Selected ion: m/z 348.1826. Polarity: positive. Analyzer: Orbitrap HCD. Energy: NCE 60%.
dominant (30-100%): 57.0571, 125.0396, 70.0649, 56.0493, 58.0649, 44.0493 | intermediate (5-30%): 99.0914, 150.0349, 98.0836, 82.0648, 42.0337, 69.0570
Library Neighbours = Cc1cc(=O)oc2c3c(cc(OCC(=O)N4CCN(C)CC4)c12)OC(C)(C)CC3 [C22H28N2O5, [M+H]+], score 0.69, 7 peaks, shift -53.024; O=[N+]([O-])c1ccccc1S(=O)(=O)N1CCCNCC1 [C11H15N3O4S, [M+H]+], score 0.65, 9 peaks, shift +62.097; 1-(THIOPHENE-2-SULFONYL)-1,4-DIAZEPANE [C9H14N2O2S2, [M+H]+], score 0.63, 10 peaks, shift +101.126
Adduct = [M+H]+
Formula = C17H22FN5O2
Fragments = 125.0396 C7H6FO+; 70.0649 C4H8N+; 58.0649 C3H8N+; 57.0571 C3H7N+; 56.0493 C3H6N+
Rdbe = 9
Groups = amide, tertiary amine, benzene ring, piperazine, aryl fluoride
Smiles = CCOc1ccc(-c2cn(CC(=O)N3CCN(C)CC3)nn2)cc1F
